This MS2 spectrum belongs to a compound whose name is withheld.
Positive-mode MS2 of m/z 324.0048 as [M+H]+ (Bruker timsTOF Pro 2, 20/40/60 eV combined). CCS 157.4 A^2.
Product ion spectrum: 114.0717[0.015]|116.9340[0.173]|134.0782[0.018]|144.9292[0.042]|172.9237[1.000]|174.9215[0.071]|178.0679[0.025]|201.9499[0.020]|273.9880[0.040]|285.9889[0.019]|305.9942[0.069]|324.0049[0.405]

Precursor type [M+H]+; M(neutral) = 324.0048 - 1.0073 = 322.9975 Da.
The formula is C11H12BrF2NO3 (+2.0 ppm, RDBE 5).
Interpretation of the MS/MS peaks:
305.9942 C11H11BrF2NO2+, loss of water (H2O)
172.9237 C5H2BrO2+, loss of C6H11F2NO
116.9340 C3H2Br+, loss of C8H11F2NO3
Substructures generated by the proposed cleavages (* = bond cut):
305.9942 *CC1CN(C(=O)c2ccc(Br)o2)CCC1(F)F
172.9237 *C(=O)c1ccc(Br)o1
Confirmed: c1(Br)ccc(C(=O)N2CCC(F)(F)C(CO)C2)o1 (C11H12BrF2NO3).
